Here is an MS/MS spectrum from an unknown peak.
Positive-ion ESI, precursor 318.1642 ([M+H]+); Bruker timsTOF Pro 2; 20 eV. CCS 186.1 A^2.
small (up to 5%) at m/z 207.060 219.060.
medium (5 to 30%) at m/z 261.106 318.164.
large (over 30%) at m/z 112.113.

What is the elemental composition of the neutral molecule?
C17H23N3OS
Q: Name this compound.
(cyclopropylmethyl)(ethyl){[5-(4,5,6,7-tetrahydro-1-benzothiophen-2-yl)-1,3,4-oxadiazol-2-yl]methyl}amine
Suggested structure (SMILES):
CCN(Cc1nnc(-c2cc3c(s2)CCCC3)o1)CC1CC1
